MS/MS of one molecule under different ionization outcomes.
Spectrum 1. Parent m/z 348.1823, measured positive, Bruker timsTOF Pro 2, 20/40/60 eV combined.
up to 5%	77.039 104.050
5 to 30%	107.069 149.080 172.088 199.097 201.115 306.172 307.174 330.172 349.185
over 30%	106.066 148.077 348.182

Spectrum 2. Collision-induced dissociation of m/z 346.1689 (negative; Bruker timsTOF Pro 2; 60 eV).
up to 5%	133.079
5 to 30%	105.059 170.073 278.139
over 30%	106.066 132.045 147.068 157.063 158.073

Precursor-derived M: 347.1750 from 348.1823 as [M+H]+; 347.1762 from 346.1689 as [M-H]-.
formula	C20H21N5O
fragments	from the [M-H]- precursor, 170.073 C10H8N3-; 158.073 C9H8N3-; 132.045 C8H6NO-; 106.066 C7H8N-; 105.059 C7H7N-
smiles	CC(=O)Nc1cccc(CN2CCn3c(nnc3-c3ccccc3)C2)c1
